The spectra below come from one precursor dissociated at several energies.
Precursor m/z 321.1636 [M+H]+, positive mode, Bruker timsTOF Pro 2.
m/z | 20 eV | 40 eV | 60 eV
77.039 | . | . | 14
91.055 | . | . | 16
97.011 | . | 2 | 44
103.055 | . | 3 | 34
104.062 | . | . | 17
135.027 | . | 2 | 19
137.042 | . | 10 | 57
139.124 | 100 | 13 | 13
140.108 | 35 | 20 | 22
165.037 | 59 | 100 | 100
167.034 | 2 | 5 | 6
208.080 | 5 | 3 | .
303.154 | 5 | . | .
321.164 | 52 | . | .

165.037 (C9H9OS+) becomes the base peak at high energy, while 139.124 (C8H15N2+) holds that role at low energy.
Molecular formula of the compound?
C17H24N2O2S
What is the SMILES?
C(CNC(=O)c1csc2c1CCCC2)N1CCCCCC1=O
